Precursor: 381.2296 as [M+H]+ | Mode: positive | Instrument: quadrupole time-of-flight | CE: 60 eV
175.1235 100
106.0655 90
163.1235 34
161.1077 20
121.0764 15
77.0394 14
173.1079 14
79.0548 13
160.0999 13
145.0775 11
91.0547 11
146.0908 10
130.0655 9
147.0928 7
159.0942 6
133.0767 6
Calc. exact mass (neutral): 380.2212
Which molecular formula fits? C22H28N4O2
Any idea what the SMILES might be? COC1(c2ccccc2)CN(C(=O)NCc2ccc(C)nc2N2CCCC2)C1
